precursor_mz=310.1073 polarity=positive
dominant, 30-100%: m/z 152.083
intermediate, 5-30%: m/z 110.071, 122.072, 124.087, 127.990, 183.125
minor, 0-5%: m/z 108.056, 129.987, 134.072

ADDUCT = [M+H]+
NEUTRAL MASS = 309.0993
FORMULA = C13H16ClN5O2
PRECURSOR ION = C13H17ClN5O2+
FRAGMENTS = 152.083 C7H10N3O+, 127.990 C5H3ClNO+, 124.087 C6H10N3+, 122.072 C6H8N3+, 110.071 C5H8N3+
SMILES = CN(CC1OCCC1c1ncn[nH]1)C(=O)c1cc(Cl)c[nH]1
INSTRUMENT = Bruker timsTOF Pro 2
COLLISION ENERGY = 40 eV
CCS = 171.8
